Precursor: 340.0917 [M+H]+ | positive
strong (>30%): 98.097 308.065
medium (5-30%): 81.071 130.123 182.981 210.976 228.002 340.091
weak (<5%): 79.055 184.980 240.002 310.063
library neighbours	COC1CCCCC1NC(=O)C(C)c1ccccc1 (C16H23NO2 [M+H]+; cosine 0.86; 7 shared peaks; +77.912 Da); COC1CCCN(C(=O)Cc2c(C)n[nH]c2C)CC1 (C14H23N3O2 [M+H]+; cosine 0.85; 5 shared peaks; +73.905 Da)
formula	C16H22BrNO2
neutral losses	CH4O (methanol) to 308.065
smiles	COCC1(CNC(=O)CCc2ccccc2Br)CCC1
instrument	Bruker timsTOF Pro 2
collision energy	20 eV
ccs	166.2
